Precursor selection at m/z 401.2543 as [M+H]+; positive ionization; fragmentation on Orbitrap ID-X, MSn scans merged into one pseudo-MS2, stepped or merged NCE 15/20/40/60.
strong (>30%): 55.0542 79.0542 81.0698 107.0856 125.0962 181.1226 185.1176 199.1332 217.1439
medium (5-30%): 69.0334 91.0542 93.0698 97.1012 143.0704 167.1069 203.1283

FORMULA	C21H36O7
FRAGMENTS	217.1439 C11H21O4+, 199.1332 C11H19O3+, 185.1176 C10H17O3+, 181.1226 C11H17O2+, 125.0962 C8H13O+, 81.0698 C6H9+, 79.0542 C6H7+, 55.0542 C4H7+
CLASS	Dicarboxylic acids and derivatives
NP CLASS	Polyketides / Polyethers
SMILES	CCC(O)CC1CCC(C(C)C(=O)OC(C)CC2CCC(C(C)C(=O)O)O2)O1
NAME	Bonactin
MAIN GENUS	Streptomyces
